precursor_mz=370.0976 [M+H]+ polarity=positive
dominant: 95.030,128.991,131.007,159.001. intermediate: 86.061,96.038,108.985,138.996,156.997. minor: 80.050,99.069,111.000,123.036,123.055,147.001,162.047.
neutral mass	369.0892
candidate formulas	C14H22ClF2N3S2 (-2.3 ppm), C16H17ClFN3O4 (+3.1 ppm), C14H13F2N5O5 (+5.0 ppm); 129 CHNOPSFCl formulas within 10 ppm
formula	C16H17ClFN3O4
smiles	CCc1nnc(C2CC(O)CN2C(=O)COc2ccc(F)c(Cl)c2)o1
instrument	Bruker timsTOF Pro 2
collision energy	60 eV
ccs	252.7
